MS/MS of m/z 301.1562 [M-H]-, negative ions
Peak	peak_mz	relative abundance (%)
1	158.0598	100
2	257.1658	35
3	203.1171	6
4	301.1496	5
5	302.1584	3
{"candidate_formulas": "C9H24ClFN6O2 (+0.5 ppm), C17H22N2O3 (+1.4 ppm), C11H23N6O2P (+4.9 ppm); 21 CHNOPSFCl formulas within 10 ppm", "formula": "C17H22N2O3", "fragments": "257.1658 C16H21N2O-; 203.1171 C12H15N2O-; 158.0598 C10H8NO-", "neutral_losses": "CO2 (carbon dioxide) to 257.1658", "groups": "carboxylic acid, amide, aniline nitrogen, benzene ring, pyrrolidine", "smiles": "Cc1ccc(N2CCCC2)c(C(=O)N2CCC(C(=O)O)C2)c1", "instrument": "Bruker timsTOF Pro 2", "collision_energy": "40 eV", "ccs": "174.7"}
